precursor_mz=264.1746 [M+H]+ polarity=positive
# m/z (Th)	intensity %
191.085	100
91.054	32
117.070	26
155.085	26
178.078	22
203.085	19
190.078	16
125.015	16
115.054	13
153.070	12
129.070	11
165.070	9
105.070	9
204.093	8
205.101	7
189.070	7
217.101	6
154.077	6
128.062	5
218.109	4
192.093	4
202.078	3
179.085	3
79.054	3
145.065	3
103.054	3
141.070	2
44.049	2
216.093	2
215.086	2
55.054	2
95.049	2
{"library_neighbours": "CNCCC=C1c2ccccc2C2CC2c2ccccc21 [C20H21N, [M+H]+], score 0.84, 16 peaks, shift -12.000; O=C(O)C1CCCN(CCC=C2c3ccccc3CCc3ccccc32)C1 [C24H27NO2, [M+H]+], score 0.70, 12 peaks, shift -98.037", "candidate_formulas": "C19H21N (-0.3 ppm), C11H25N3O2S (+2.2 ppm), C16H22FNO (-4.6 ppm); 4 CHNOPSFCl formulas within 5 ppm", "formula": "C19H21N", "fragments": "203.085 C16H11+; 191.085 C15H11+; 190.078 C15H10+; 178.078 C14H10+; 155.085 C12H11+; 117.070 C9H9+; 115.054 C9H7+; 91.054 C7H7+", "class": "Benzenoids > Dibenzocycloheptenes", "smiles": "CNCCCC1c2ccccc2C=Cc2ccccc21", "name": "protriptyline", "instrument": "Orbitrap ID-X", "collision_energy": "NCE 60%"}
